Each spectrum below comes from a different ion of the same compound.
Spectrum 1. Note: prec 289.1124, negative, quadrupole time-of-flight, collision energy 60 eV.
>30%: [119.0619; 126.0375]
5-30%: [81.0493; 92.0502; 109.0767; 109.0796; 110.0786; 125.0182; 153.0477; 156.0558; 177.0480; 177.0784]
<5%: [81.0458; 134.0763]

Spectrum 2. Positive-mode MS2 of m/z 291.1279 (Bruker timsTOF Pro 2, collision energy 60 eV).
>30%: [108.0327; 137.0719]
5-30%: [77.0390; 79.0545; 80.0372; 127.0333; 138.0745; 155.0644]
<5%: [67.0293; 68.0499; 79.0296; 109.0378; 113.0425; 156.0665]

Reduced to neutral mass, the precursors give 290.1197 from 289.1124 as [M-H]-; 290.1206 from 291.1279 as [M+H]+.
Top-ranked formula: C14H18N4OS. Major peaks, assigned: from the [M+H]+ precursor, 155.0644 C7H11N2S+; 137.0719 C7H9N2O+; 127.0333 C5H7N2S+; 108.0327 C5H4N2O+; 80.0372 C4H4N2+. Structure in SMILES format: CCCc1cc(C(=O)Nc2nc3c(s2)CCCC3)[nH]n1.
